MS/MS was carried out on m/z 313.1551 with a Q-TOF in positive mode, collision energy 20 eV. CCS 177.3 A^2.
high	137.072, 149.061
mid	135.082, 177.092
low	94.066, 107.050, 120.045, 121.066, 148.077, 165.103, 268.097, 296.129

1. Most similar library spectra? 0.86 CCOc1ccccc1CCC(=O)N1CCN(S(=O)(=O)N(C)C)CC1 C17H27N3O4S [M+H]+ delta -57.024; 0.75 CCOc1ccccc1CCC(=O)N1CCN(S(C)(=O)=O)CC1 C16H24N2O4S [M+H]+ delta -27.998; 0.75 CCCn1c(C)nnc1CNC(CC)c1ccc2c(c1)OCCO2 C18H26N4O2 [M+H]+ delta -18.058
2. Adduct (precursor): [M+H]+
3. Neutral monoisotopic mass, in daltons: 312.1474
4. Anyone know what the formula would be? C18H20N2O3
5. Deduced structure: CCOc1ccccc1CCC(=O)Nc1cccc(C(N)=O)c1
